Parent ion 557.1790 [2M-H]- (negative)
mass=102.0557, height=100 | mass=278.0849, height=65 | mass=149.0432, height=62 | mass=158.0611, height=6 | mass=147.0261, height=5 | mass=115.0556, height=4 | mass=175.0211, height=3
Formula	C14H17NO3S
Smiles	O=C(O)CCCNC(=O)C1SCCc2ccccc21
Instrument	Bruker timsTOF Pro 2
Collision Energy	60 eV
Ccs	227.7
